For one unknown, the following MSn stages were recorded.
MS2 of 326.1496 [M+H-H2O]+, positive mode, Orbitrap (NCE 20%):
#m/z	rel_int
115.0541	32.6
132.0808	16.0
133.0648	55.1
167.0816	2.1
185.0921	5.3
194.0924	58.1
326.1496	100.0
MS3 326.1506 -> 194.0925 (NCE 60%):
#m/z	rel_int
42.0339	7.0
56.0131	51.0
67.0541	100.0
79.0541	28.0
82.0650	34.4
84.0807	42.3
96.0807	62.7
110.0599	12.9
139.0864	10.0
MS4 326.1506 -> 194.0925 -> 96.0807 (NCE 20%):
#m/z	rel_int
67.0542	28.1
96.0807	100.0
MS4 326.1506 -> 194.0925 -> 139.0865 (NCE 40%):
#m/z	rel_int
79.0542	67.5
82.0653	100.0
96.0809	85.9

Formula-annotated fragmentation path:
C18H20N3O3+ -(C9H8O)-> C9H12N3O2+ -(C3H2N2O2)-> C6H10N+
C18H20N3O3+ -(C9H8O)-> C9H12N3O2+ -(C2HNO)-> C7H11N2O+
Question: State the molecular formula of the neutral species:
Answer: C18H21N3O4
Question: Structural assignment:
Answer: C1CCCC12NC(=O)N(CC(=O)NC1c3ccccc3CC1O)C2=O
